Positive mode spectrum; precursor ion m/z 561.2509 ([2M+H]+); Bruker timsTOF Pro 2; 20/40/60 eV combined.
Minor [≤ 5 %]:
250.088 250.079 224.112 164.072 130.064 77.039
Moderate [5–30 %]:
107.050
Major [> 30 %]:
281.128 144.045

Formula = C17H16N2O2
Fragments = 281.128 C17H17N2O2+; 144.045 C9H6NO+; 107.050 C7H7O+
Name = N-[(3-hydroxyphenyl)methyl]-N-methyl-1H-indole-4-carboxamide
Smiles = CN(Cc1cccc(O)c1)C(=O)c1cccc2[nH]ccc12
